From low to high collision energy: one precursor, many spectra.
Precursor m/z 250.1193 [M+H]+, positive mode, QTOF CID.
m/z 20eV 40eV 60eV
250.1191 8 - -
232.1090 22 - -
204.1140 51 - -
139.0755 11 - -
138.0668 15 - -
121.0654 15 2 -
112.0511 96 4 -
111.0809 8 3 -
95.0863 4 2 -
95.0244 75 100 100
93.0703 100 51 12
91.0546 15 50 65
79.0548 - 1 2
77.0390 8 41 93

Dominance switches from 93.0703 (C7H9+) to 95.0244 (C4H3N2O+) across the collision energy range.
- Deduce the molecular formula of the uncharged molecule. C12H15N3O3
- Which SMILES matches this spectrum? O=C(NC1CC2CC(C(=O)O)CC21)c1ccn[nH]1
